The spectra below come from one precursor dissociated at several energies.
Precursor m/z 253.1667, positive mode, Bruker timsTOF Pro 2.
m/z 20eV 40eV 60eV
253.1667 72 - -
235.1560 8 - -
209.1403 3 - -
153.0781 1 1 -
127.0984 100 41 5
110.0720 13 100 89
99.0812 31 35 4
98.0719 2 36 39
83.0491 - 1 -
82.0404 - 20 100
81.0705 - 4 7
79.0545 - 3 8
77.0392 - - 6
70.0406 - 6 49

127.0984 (C5H11N4+) is most intense at low collision energy but is overtaken by 82.0404 (C3H4N3+) at high collision energy.
Which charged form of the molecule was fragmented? [M+H]+. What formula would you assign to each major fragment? 127.0984 C5H11N4+, 110.0720 C5H8N3+, 99.0812 C6H11O+, 98.0719 C4H8N3+, 82.0404 C3H4N3+, 70.0406 C2H4N3+. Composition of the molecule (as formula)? C12H20N4O2. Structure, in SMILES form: CCn1ncnc1CNC(=O)C1CCCOC1C.
